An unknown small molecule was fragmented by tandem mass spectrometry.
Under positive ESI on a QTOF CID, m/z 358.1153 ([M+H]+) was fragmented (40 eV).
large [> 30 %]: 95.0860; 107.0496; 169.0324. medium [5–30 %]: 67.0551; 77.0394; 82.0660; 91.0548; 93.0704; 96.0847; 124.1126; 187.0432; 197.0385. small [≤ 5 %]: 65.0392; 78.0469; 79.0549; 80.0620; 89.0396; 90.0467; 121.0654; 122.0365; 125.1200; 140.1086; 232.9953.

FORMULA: C16H23NO4S2
SMILES: Cc1ccc(S(C)(=O)=O)cc1S(=O)(=O)N(C)CC1CC=CCC1
